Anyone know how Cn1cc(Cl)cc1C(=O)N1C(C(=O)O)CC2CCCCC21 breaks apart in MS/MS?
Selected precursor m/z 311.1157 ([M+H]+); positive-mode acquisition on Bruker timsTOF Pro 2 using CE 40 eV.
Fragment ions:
(78.035) 3; (87.000) 5; (114.011) 10; (124.113) 5; (142.006) 100
